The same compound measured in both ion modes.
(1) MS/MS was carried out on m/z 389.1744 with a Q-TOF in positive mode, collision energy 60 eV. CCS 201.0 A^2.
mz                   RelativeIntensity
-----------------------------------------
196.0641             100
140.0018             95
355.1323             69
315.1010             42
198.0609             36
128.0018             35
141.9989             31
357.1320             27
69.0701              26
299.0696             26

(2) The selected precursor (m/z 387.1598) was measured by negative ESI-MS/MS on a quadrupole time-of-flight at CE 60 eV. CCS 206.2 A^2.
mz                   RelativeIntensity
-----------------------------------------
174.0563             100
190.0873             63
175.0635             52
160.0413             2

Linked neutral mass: 388.1671 from 389.1744 as [M+H]+; 388.1671 from 387.1598 as [M-H]-
{"formula": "C20H25ClN4O2", "fragments": "from the [M-H]- precursor, 190.0873 C11H12NO2-; 174.0563 C10H8NO2-", "smiles": "CC(C)(C)c1ccc(O)c(NC(=O)c2nc(N3CCCCC3)ncc2Cl)c1", "name": "N-(5-tert-butyl-2-hydroxyphenyl)-5-chloro-2-(piperidin-1-yl)pyrimidine-4-carboxamide"}
